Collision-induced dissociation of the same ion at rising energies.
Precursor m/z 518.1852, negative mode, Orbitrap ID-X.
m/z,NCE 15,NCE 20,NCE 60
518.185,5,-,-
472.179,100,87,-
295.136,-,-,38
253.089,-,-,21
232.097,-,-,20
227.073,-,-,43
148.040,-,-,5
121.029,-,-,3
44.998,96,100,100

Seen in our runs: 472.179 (C26H23FN5O3-) tops the low-energy scan, 44.998 (CHO2-) tops the high-energy scan.
Adduct	[M+HCOO]-
Formula	C26H24FN5O3
Name	N-[(2H-1,3-BENZODIOXOL-5-YL)METHYL]-1-[2-(4-FLUOROPHENYL)PYRAZOLO[1,5-A]PYRAZIN-4-YL]PIPERIDINE-3-CARBOXAMIDE
Smiles	O=C(NCc1ccc2c(c1)OCO2)C1CCCN(c2nccn3nc(-c4ccc(F)cc4)cc23)C1
